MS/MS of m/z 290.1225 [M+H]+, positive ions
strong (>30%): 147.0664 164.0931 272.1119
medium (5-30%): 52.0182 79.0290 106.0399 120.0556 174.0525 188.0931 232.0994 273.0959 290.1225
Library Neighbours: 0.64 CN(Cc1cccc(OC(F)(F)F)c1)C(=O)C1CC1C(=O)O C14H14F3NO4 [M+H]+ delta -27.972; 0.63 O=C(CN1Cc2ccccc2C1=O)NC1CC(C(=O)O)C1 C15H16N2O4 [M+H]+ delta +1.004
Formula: C11H14F3N5O
Smiles: Cc1nc(NC(CO)CC(F)(F)F)c2cnn(C)c2n1
Instrument: Orbitrap ID-X, MSn scans merged into one pseudo-MS2
Collision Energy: stepped or merged NCE 20/40/45/60
